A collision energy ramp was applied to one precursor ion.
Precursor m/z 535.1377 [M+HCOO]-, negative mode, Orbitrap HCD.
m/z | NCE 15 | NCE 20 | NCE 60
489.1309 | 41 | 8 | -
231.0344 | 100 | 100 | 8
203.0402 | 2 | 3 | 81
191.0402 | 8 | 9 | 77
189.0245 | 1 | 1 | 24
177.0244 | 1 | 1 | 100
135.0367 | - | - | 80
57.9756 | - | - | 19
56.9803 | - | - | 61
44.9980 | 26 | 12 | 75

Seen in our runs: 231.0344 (C10H7N4OS-) tops the low-energy scan, 177.0244 (C7H5N4S-) tops the high-energy scan.
Determine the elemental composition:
C25H20F2N6OS
Inferred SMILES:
Cn1c(SCC(=O)N2N=C(c3ccc(F)cc3)CC2c2ccc(F)cc2)nnc1-c1ccncc1
